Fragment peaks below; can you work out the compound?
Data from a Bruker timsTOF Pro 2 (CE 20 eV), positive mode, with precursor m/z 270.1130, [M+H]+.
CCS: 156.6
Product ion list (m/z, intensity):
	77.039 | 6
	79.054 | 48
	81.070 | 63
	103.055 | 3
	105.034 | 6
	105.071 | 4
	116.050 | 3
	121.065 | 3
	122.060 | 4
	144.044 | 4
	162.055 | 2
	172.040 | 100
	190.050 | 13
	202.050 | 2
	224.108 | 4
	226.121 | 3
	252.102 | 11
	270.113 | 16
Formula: C16H15NO3
Groups: ester; benzene ring
Smiles: O=C(OC1(C2CC2)CC1)c1coc(-c2ccccc2)n1
Name: [1,1'-bi(cyclopropane)]-1-yl 2-phenyl-1,3-oxazole-4-carboxylate
